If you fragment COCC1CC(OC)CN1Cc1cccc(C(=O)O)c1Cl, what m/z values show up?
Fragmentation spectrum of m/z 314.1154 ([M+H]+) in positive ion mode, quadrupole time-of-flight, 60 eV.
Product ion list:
strong (>30%): 77.0394 105.0340 133.0288 169.0056
weak (<5%): 80.0503 122.9996 125.0156 141.0108
Ion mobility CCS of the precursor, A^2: 166.0
